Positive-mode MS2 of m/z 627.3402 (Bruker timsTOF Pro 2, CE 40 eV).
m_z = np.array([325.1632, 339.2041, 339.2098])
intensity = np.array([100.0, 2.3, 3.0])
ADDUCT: [2M+Na]+
NEUTRAL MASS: 302.1743
FORMULA: C16H22N4O2
FRAGMENTS: 325.1632 C16H22N4NaO2+
